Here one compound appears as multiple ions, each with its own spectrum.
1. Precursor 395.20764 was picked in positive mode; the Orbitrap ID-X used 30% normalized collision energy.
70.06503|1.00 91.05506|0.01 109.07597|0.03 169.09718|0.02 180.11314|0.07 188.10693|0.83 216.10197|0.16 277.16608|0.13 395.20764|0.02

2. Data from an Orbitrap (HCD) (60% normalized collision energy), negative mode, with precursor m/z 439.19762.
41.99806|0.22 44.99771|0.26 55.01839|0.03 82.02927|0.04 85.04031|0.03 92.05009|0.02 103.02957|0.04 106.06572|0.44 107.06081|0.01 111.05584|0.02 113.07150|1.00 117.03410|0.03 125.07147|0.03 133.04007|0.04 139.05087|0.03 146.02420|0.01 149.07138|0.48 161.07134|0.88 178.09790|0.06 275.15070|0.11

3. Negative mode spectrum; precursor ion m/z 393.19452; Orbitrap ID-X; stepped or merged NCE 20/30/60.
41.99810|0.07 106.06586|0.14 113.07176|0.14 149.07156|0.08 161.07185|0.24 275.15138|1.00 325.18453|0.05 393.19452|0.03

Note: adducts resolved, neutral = 394.2004 from 395.20764 as [M+H]+; 394.1994 from 439.19762 as [M+HCOO]-; 394.2018 from 393.19452 as [M-H]-.
1. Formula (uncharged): C22H26N4O3
2. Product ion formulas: from the [M+H]+ precursor, 277.16608 C14H21N4O2+; 216.10197 C13H14NO2+; 188.10693 C12H14NO+; 180.11314 C9H14N3O+; 70.06503 C4H8N+
3. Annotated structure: c1(CC(=O)N2CCCC2C(=O)NCCC(=O)NCc2cccnc2)ccccc1
